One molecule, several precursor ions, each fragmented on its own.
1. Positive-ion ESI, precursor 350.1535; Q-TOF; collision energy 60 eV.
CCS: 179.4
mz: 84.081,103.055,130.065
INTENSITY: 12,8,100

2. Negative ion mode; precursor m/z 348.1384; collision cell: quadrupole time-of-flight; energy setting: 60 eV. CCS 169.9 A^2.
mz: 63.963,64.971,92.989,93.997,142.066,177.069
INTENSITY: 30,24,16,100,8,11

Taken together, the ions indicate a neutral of 349.1462 from 350.1535 as [M+H]+; 349.1457 from 348.1384 as [M-H]-.
{"formula": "C17H23N3O3S", "fragments": "from the [M-H]- precursor, 177.069 C6H13N2O2S-; 93.997 CH4NO2S-; 92.989 CH3NO2S-; 64.971 HO2S-; 63.963 O2S-", "smiles": "CNS(=O)(=O)C1CCCN(C(=O)CCc2ccc3[nH]ccc3c2)C1"}
